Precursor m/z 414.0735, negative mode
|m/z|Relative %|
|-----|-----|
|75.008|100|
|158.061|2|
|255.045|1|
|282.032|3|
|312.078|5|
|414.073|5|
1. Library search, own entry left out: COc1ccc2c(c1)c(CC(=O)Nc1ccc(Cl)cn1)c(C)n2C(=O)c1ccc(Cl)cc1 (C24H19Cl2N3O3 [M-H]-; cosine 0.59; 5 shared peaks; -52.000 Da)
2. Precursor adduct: [M-H]-
3. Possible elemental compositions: C11H18FN5O9S (-0.4 ppm), C12H25ClF2NO6PS (+2.6 ppm), C21H18ClNO6 (-3.6 ppm), C11H20F2N7O2PS2 (-4.3 ppm); 117 CHNOPSFCl formulas within 5 ppm
4. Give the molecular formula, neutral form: C21H18ClNO6
5. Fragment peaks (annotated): 312.078 C18H15ClNO2-, 282.032 C16H9ClNO2-, 75.008 C2H3O3-
6. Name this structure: acemetacin
7. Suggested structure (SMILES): O=C(O)COC(=O)Cc1c(C)n(C(=O)c2ccc(Cl)cc2)c2ccc(OC)cc12
8. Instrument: Orbitrap ID-X
9. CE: NCE 15/20/60 merged
